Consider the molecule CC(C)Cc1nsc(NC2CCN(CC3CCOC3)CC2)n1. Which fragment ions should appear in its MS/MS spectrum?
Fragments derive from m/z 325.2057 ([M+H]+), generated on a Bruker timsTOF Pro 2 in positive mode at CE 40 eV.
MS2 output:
high (30-100%):
98.0971
mid (5-30%):
70.0654; 210.1059; 224.1225
low (0-5%):
83.0495; 96.0814; 158.0751; 168.1387; 325.2063
CCS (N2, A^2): 175.0
